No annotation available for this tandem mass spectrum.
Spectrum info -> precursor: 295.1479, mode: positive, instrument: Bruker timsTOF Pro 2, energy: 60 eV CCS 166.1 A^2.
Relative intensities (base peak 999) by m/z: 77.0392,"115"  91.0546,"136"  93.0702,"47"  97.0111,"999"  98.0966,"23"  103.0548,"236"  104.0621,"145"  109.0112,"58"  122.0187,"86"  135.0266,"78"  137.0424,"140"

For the [M+H]+ case the neutral comes to 295.1479 - 1.0073 = 294.1406 Da.
For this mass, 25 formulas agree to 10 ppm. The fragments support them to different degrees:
C8H22N8S2 -0.9 ppm, 52%
C15H22N2O2S +1.4 ppm, 100%
C10H23ClN6S +4.4 ppm, 52%
C8H19FN8OS +6.7 ppm, 85%
C13H21F3N2S +9.8 ppm, 85%
On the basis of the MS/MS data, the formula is C15H22N2O2S (+1.4 ppm; 6 rings and double bonds).
Product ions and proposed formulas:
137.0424 C8H9S+, loss of C7H14N2O2
135.0266 C8H7S+, loss of C7H16N2O2
122.0187 C7H6S+, loss of C8H17N2O2
109.0112 C6H5S+, loss of C9H18N2O2
97.0111 C5H5S+, loss of C10H18N2O2
77.0392 C6H5+, loss of C9H18N2O2S
Interpreted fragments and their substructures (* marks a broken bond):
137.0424 *C(c1cccs1)C1CC1
135.0266 *C(c1cccs1)C1CC1
97.0111 *C(*)c1cccs1
Our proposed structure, CC1C(O)CCCN1C(=O)NC(c1cccs1)C1CC1, matches the formula C15H22N2O2S.
